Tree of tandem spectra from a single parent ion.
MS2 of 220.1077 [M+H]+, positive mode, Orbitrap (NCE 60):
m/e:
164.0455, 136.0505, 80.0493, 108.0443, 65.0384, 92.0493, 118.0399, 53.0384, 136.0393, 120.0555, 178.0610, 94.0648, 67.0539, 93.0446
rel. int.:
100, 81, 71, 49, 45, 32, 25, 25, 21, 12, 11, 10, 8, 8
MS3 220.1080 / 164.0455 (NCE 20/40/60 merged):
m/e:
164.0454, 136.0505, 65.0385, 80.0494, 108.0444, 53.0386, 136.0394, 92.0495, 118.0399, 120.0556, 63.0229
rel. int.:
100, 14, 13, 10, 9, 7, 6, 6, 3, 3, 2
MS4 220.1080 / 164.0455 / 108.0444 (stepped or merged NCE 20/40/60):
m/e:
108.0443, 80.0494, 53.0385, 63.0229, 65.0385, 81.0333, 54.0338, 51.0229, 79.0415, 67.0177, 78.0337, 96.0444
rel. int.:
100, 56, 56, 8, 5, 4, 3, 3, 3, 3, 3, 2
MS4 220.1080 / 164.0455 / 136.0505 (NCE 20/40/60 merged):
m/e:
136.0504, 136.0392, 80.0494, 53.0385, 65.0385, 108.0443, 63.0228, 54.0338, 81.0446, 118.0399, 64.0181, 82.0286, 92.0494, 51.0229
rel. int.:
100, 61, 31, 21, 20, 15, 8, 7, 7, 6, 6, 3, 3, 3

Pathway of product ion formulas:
C11H14N3O2+, minus C4H8 gives C7H6N3O2+, minus CN2O gives C6H6NO+
C11H14N3O2+, minus C4H8 gives C7H6N3O2+, minus CO gives C6H6N3O+
Formula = C11H13N3O2
Name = 1-(butan-2-yl)-1H-pyrazolo[3,4-b]pyridine-5-carboxylic acid
Smiles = CCC(C)n1ncc2cc(C(=O)O)cnc21
